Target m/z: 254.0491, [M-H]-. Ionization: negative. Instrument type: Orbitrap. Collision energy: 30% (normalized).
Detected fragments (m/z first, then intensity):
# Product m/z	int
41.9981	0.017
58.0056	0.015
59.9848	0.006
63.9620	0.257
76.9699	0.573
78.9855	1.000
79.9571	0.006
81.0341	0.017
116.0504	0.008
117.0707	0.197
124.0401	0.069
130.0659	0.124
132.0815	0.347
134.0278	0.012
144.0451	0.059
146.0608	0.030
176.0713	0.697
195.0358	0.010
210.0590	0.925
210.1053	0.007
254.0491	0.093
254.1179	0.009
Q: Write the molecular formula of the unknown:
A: C11H13NO4S
Q: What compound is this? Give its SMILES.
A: CS(=O)(=O)N1CC(CC(=O)O)c2ccccc21
